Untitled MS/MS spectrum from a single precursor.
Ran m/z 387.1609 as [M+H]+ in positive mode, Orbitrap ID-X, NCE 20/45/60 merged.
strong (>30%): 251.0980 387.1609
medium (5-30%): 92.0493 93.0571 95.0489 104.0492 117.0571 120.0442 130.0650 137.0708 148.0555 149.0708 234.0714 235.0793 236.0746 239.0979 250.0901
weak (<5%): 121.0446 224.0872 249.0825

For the [M+H]+ case the neutral comes to 387.1609 - 1.0073 = 386.1536 Da.
Formula: C23H19FN4O, -1.7 ppm, RDBE 16 (one of 53 candidates at 5 ppm).
The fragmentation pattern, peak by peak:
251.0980 C16H12FN2+, loss of C7H8N2O
250.0901 C16H11FN2+, loss of C7H9N2O
137.0708 C7H9N2O+, loss of C16H11FN2
120.0442 C7H6NO+, loss of C16H14FN3
104.0492 C7H6N+, loss of C16H14FN3O
Which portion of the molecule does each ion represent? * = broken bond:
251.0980 *Cc1cn(-c2ccccc2)nc1-c1ccc(F)cc1
250.0901 *Cc1cn(-c2ccccc2)nc1-c1ccc(F)cc1
137.0708 *NC(=O)Cc1cccnc1
120.0442 *C(=O)Cc1cccnc1
The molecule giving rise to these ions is c1cccc(-n2cc(CNC(=O)Cc3cccnc3)c(-c3ccc(F)cc3)n2)c1 (C23H19FN4O).
